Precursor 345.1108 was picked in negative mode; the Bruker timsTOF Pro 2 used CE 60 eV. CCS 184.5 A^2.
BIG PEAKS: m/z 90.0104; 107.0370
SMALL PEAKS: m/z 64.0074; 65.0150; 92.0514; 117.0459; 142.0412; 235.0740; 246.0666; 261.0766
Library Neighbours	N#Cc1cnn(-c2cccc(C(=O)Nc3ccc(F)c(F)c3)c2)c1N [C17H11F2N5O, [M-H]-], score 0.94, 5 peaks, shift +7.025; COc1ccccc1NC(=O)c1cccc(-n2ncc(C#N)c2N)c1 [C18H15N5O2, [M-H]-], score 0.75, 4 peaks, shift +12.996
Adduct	[M-H]-
Formula	C18H14N6O2
Precursor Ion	C18H13N6O2-
Groups	amide; nitrile; benzene ring; pyrazole
Name	3-(5-amino-4-cyano-1H-pyrazol-1-yl)-N-(2-carbamoylphenyl)benzamide
Smiles	N#Cc1cnn(-c2cccc(C(=O)Nc3ccccc3C(N)=O)c2)c1N
